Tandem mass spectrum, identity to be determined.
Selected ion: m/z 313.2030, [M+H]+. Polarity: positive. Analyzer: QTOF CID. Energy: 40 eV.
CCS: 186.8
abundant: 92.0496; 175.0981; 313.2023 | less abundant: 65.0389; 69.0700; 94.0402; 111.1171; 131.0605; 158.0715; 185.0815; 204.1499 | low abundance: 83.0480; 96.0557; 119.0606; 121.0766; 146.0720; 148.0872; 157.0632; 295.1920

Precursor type [M+H]+; M(neutral) = 313.2030 - 1.0073 = 312.1957 Da.
Within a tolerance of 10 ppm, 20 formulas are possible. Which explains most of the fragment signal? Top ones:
C15H25FN4O2 -1.4 ppm, 67%
C18H24N4O +2.3 ppm, 97%
C11H21FN10 +7.2 ppm, 91%
C18H24N4O explains m/z 295.1920 as C18H23N4+, a fragment for which C11H21FN10 has no subformula.
The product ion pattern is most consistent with C18H24N4O (mass error +2.3 ppm, RDBE 9).
Fragment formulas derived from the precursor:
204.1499 C12H18N3+, loss of C6H7NO
175.0981 C9H11N4+, loss of C9H14O
158.0715 C9H8N3+, loss of C9H17NO
111.1171 C8H15+, loss of C10H10N4O
94.0402 C4H4N3+, loss of C14H21NO
92.0496 C6H6N+, loss of C12H19N3O
69.0700 C5H9+, loss of C13H16N4O
Answer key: 3,3-dimethyl-N-{1-[(pyridin-2-yl)methyl]-1H-pyrazol-4-yl}cyclohexane-1-carboxamide (C18H24N4O); SMILES CC1(C)CCCC(C(=O)Nc2cnn(Cc3ccccn3)c2)C1
